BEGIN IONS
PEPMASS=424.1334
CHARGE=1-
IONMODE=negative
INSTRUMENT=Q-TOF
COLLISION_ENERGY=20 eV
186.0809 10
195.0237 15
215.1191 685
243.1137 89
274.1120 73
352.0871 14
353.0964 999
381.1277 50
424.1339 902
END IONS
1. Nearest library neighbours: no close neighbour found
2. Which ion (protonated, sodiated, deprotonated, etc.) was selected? [M-H]-
3. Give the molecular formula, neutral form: C22H23N3O4S
4. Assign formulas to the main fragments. 381.1277 C21H21N2O3S-, 353.0964 C19H17N2O3S-
5. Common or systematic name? 1-ethyl-4-[3-(4-methanesulfonylphenyl)-1,2,4-oxadiazol-5-yl]-5-(3-methylphenyl)pyrrolidin-2-one
6. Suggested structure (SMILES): CCN1C(=O)CC(c2nc(-c3ccc(S(C)(=O)=O)cc3)no2)C1c1cccc(C)c1
